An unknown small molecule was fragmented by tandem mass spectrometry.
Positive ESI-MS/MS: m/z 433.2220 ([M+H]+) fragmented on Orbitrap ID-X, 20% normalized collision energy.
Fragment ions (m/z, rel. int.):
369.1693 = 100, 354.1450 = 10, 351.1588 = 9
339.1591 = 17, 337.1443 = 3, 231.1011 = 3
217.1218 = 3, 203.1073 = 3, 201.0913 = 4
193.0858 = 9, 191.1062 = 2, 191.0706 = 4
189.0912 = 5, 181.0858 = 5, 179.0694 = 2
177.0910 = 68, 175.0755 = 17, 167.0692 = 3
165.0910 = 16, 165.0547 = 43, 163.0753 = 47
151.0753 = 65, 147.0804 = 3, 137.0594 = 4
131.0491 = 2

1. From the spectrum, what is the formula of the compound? C24H32O7
2. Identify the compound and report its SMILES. COCC(Cc1ccc(OC)c(OC)c1)C(COC)Cc1cc(OC)c2c(c1)OCO2
3. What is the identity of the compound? Niranthin
4. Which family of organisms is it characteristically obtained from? Phyllanthaceae
